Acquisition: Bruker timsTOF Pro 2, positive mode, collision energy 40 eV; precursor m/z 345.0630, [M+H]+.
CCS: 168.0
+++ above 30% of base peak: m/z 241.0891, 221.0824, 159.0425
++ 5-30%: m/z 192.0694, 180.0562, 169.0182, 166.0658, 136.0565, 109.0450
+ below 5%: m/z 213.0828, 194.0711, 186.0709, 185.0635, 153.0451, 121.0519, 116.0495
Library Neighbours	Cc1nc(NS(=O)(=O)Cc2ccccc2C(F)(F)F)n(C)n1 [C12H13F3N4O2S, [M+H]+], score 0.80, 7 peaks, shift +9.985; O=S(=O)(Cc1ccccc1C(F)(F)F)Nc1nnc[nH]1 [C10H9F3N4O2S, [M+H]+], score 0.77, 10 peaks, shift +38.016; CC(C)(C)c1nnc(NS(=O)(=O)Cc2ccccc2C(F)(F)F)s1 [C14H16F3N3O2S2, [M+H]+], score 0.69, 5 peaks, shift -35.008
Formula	C13H11F3N4O2S
Rdbe	9
Groups	nitrile, sulfonamide, benzene ring, pyrazole, trifluoromethyl
Smiles	Cc1n[nH]c(NS(=O)(=O)Cc2ccccc2C(F)(F)F)c1C#N
